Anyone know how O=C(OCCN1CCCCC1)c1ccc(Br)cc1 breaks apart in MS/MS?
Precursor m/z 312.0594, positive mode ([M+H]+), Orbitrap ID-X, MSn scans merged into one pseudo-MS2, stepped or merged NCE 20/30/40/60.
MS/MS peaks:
112.1119	100	C7H14N+
182.9442	97	C7H4BrO+
226.9704	91	C9H8BrO2+
312.0595	45	C14H19BrNO2+
76.0306	26	C6H4+
172.9596	20	C6H6BrO+
56.0494	16	C3H6N+
75.0228	12	C6H3+
69.0698	9	C5H9+
94.0412	9	C6H6O+
41.0386	7	C3H5+
55.0542	6	C4H7+
84.0807	4	C5H10N+
44.0495	4	C2H6N+
154.9490	4	C6H4Br+
